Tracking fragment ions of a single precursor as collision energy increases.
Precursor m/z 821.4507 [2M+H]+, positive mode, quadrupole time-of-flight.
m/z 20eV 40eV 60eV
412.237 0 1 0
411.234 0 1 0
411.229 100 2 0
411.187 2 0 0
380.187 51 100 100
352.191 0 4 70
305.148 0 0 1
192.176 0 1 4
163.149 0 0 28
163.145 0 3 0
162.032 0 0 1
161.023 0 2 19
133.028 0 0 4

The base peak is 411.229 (C24H31N2O4+) when the collision energy is low and 380.187 (C23H26NO4+) when it is high.
Formula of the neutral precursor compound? C24H30N2O4. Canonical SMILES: CNC(=O)CN(CC12CC3CC(CC(C)(C3)C1)C2)C(=O)c1cccc2c1OC(=O)C2. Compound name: N-methyl-2-{N-[(3-methyladamantan-1-yl)methyl]-1-(2-oxo-2,3-dihydro-1-benzofuran-7-yl)formamido}acetamide.
